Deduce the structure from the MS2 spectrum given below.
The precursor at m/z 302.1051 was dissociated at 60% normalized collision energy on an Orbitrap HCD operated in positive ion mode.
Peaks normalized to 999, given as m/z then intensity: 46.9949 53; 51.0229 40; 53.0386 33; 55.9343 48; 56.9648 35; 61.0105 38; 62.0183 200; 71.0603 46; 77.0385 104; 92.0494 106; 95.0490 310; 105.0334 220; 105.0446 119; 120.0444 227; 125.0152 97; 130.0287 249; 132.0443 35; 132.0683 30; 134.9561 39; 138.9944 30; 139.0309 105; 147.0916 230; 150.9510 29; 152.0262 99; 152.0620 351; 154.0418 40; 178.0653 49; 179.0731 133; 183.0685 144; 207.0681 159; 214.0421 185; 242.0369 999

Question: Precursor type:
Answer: [M+H]+
Question: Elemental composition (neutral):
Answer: C16H16ClN3O
Question: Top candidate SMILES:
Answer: c1(Cl)ccccc1C1Nc2ccccc2C(=O)N(C)N1C
